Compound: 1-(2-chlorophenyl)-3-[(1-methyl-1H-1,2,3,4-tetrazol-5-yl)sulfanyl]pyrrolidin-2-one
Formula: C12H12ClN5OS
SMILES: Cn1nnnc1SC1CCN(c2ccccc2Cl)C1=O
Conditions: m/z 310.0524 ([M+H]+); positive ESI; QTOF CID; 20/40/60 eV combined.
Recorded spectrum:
- +++, 30-100%: 111.000 [C6H4Cl+]	138.011 [C7H5ClN+]	140.026 [C7H7ClN+]	198.014 [C9H9ClNS+]	226.009 [C10H9ClNOS+]
- ++, 5-30%: 310.052 [C12H13ClN5OS+]
